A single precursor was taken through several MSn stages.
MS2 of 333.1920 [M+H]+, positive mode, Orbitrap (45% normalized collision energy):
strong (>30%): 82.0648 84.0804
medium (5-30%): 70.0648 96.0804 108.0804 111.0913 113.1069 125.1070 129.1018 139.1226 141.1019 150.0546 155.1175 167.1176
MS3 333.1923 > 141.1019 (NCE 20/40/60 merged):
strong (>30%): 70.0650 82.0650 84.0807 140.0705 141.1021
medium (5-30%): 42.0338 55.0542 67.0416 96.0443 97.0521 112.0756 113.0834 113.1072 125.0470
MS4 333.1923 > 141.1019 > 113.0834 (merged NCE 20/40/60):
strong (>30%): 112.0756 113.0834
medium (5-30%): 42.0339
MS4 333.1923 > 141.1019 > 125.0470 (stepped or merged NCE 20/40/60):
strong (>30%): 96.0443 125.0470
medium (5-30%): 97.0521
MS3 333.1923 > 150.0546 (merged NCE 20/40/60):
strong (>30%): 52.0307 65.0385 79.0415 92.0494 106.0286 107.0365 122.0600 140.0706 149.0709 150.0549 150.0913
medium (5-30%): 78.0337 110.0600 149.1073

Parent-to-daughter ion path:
C17H25N4O3+ -(C10H12N2O2)-> C7H13N2O+ -(CH2N)-> C6H11NO+
C17H25N4O3+ -(C9H17N3O)-> C8H8NO2+
formula: C17H24N4O3
smiles: COc1cncc(C(=O)NC2CN(C3CCCN(C)C3=O)C2)c1C
